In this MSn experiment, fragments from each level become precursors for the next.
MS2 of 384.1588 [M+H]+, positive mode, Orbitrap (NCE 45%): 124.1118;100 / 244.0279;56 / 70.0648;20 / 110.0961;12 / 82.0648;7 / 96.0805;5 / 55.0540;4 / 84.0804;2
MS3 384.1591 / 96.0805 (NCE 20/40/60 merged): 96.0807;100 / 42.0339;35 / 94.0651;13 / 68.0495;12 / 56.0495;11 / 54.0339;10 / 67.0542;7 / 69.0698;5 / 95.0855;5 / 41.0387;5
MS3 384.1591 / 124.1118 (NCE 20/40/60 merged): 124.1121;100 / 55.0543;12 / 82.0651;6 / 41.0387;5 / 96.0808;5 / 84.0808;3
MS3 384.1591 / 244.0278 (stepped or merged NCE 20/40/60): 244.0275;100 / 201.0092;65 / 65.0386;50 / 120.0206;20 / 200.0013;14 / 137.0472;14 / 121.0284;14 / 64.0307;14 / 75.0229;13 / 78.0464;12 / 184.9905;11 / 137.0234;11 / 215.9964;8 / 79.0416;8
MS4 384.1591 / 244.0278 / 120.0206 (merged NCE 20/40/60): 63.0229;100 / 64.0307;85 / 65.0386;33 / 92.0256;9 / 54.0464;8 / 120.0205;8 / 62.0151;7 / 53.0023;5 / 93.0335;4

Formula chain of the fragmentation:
C17H26N3O5S+, minus C11H16N2O5S gives C6H10N+
C17H26N3O5S+, minus C9H12N2O5S gives C8H14N+
C17H26N3O5S+, minus C8H16N2 gives C9H10NO5S+
{"formula": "C17H25N3O5S", "class": "Benzenesulfonamides", "name": "Veralipride", "smiles": "C=CCN1CCCC1CNC(=O)c1cc(S(N)(=O)=O)cc(OC)c1OC"}
